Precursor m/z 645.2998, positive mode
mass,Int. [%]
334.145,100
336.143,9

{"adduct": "[2M+Na]+", "formula": "C16H25NO3S", "instrument": "Bruker timsTOF Pro 2", "collision_energy": "20/40/60 eV combined", "ccs": "263.0"}
